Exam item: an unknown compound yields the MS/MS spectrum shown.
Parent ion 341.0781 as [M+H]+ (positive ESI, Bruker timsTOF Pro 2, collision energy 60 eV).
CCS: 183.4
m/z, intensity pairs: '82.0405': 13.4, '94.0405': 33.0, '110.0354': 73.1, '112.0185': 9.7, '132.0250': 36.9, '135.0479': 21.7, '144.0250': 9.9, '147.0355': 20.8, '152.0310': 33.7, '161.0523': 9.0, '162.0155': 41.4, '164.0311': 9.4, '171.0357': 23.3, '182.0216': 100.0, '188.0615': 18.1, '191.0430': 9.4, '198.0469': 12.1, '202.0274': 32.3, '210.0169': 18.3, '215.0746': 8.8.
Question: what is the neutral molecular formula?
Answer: C13H8F4N6O
Question: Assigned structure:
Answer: O=C(Nc1cn[nH]c1)c1nnn(-c2cccc(F)c2)c1C(F)(F)F
